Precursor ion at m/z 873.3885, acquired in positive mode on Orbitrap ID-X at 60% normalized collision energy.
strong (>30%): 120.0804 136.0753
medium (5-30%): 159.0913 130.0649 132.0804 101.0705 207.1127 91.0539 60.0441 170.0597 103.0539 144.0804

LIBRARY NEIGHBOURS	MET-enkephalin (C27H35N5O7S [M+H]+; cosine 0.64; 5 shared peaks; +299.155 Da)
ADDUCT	[M+H]+
FORMULA	C42H52N10O11
SMILES	CC(NC(=O)CN)C(=O)NC(CO)C(=O)NC(Cc1ccccc1)C(=O)NC(Cc1ccc(O)cc1)C(=O)NC(CO)C(=O)NC(Cc1c[nH]c2ccccc12)C(=O)NCC(N)=O
NAME	Leucokinin VIII
